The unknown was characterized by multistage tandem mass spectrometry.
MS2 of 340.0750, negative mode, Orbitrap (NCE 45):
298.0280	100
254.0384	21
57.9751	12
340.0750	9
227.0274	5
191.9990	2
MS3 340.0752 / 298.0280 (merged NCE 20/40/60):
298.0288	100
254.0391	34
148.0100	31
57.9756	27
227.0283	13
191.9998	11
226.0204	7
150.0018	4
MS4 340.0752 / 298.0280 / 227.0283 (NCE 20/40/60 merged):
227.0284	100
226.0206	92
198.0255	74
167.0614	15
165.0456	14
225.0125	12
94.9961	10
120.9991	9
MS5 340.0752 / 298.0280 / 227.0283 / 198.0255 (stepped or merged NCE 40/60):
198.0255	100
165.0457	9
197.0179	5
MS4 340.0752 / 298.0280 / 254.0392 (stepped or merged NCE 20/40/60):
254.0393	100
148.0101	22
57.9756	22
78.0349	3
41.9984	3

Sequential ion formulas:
C17H14N3O3S-, minus C3H6 gives C14H8N3O3S-, minus C2HNO2 gives C12H7N2OS-, minus CHO gives C11H6N2S-
C17H14N3O3S-, minus C3H6 gives C14H8N3O3S-, minus CO2 gives C13H8N3OS-
ADDUCT: [M-H]-
FORMULA: C17H15N3O3S
SMILES: CC(C)OC(=O)c1ccc2nc(NC(=O)c3cccnc3)sc2c1
